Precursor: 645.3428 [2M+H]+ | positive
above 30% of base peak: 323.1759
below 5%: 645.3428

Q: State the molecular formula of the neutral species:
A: C20H22N2O2
Q: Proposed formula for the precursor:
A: C40H45N4O4+
Q: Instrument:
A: Bruker timsTOF Pro 2
Q: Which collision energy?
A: 20 eV
Q: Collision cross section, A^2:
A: 250.6
